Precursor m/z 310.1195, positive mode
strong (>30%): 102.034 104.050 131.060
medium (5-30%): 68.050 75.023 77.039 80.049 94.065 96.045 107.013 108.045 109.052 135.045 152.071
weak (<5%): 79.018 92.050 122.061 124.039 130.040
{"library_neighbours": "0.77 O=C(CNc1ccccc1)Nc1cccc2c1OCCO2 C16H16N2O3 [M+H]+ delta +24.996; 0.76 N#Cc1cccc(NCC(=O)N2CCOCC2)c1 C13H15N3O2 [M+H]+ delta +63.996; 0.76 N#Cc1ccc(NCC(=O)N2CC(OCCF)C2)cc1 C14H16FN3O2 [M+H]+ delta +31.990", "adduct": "[M+H]+", "candidate_formulas": "C15H20NO4P (-2.5 ppm), C17H15N3O3 (+2.9 ppm), C11H16N7O2P (+6.2 ppm), C12H21F2N3S2 (-7.4 ppm), C14H16F5NO (-9.6 ppm); 40 CHNOPSFCl formulas within 10 ppm", "formula": "C17H15N3O3", "fragments": "152.071 C8H10NO2+; 131.060 C8H7N2+; 107.013 C6H3O2+; 104.050 C7H6N+; 102.034 C7H4N+; 96.045 C5H6NO+; 80.049 C5H6N+; 77.039 C6H5+", "groups": "amide, aniline nitrogen, nitrile, benzene ring", "smiles": "N#Cc1cccc(NCC(=O)Nc2ccc3c(c2)OCCO3)c1", "instrument": "Bruker timsTOF Pro 2", "collision_energy": "60 eV", "ccs": "180.8"}
